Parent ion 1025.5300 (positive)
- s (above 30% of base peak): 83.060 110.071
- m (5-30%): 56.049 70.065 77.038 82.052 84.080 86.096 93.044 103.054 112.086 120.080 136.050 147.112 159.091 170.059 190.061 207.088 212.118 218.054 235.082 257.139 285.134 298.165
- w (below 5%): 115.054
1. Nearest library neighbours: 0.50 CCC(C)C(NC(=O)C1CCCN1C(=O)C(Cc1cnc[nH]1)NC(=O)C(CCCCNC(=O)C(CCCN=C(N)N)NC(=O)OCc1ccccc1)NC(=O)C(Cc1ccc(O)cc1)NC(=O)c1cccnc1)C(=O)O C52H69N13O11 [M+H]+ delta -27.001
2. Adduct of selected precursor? [M+H]+
3. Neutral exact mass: 1024.5243
4. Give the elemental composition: C50H68N14O10
5. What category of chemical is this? Amino acids, peptides, and analogues
6. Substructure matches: carboxylic acid, amide, lactam, guanidine, benzene ring, indole, imidazole
7. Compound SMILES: CCCCC(NC(C)=O)C(=O)NC1CC(=O)NCCCCC(C(=O)O)NC(=O)C(Cc2c[nH]c3ccccc23)NC(=O)C(CCCN=C(N)N)NC(=O)C(Cc2ccccc2)NC(=O)C(Cc2cnc[nH]2)NC1=O
8. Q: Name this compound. Bremelanotide
9. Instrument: Orbitrap ID-X, MSn scans merged into one pseudo-MS2
10. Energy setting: stepped or merged NCE 20/40/45/60
